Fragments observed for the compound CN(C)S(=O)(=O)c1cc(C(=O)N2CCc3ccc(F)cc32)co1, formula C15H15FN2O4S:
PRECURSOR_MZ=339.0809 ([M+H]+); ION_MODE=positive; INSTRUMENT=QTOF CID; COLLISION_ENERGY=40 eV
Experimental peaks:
strong (>30%): 168.082 202.018 82.065
medium (5-30%): 110.061 167.073 146.040 95.013 174.071 130.066 202.066 150.073 229.054
weak (<5%): 92.016 108.013 164.052 146.045 80.048 230.064 67.042
Ion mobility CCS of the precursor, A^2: 247.2
